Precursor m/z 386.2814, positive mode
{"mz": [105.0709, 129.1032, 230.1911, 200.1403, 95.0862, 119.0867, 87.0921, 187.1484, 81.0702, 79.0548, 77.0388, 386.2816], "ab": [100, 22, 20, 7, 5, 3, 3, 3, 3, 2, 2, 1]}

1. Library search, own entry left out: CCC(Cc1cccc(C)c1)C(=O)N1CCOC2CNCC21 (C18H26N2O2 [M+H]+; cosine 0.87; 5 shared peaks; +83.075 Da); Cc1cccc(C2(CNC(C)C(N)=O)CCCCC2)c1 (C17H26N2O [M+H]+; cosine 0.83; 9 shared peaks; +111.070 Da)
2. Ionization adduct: [M+H]+
3. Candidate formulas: C20H36FN3O3 (+0.1 ppm), C15H37ClFN7O (+2.4 ppm), C23H35N3O2 (+3.1 ppm), C18H36ClN7 (+5.3 ppm), C15H34F3N7O (-9.3 ppm); 22 CHNOPSFCl formulas within 10 ppm
4. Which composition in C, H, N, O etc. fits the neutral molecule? C23H35N3O2
5. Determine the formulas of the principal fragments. 230.1911 C16H24N+, 200.1403 C9H18N3O2+, 187.1484 C14H19+, 129.1032 C6H13N2O+, 119.0867 C9H11+, 105.0709 C8H9+, 95.0862 C7H11+, 87.0921 C4H11N2+
6. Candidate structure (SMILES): CC(=O)N1CCN(C(=O)C(C)NCC2(c3cccc(C)c3)CCCCC2)CC1
7. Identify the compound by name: 1-(4-acetylpiperazin-1-yl)-2-({[1-(3-methylphenyl)cyclohexyl]methyl}amino)propan-1-one
8. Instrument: Bruker timsTOF Pro 2
9. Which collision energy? 40 eV
10. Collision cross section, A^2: 193.3
